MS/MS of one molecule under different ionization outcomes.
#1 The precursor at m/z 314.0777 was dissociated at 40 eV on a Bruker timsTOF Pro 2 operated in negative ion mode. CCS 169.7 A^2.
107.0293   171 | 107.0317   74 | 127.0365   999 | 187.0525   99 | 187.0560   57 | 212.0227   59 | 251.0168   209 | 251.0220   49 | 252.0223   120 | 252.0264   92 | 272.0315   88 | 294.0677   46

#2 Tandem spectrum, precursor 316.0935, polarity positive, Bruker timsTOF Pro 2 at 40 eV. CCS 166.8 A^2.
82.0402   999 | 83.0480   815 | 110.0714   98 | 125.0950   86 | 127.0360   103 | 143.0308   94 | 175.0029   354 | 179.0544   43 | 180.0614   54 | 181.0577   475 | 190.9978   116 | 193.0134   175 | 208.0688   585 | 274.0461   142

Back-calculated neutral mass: 315.0850 from 314.0777 as [M-H]-, 315.0862 from 316.0935 as [M+H]+.
1. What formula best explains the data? C13H15F2N3O2S
2. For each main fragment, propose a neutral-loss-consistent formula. from the [M+H]+ precursor, 274.0461 C10H10F2N3O2S+; 193.0134 C7H7F2O2S+; 190.9978 C7H5F2O2S+; 175.0029 C7H5F2OS+; 82.0402 C3H4N3+
3. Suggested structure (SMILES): Cc1cc(S(=O)(=O)Nc2ccn(C(C)C)n2)c(F)cc1F
4. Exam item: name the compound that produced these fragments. 2,4-difluoro-5-methyl-N-[1-(propan-2-yl)-1H-pyrazol-3-yl]benzene-1-sulfonamide
